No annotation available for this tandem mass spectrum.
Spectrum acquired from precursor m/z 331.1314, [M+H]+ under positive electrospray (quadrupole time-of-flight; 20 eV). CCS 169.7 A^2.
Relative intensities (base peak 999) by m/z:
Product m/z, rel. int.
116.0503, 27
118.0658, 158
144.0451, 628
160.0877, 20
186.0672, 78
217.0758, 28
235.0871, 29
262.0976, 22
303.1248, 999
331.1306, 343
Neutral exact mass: 330.1229
Elemental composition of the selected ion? C18H15N6O+
Which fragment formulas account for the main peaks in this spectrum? 186.0672 C10H8N3O+
Fragment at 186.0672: C10H8N3O+
Which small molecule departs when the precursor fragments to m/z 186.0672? C8H7N3
Empirical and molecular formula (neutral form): C18H14N6O
RDBE: 15
Structural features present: amide; benzene ring; pyrazole
What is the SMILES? O=C(Nc1cccc(-n2cccn2)c1)c1cccc(-n2ccnn2)c1
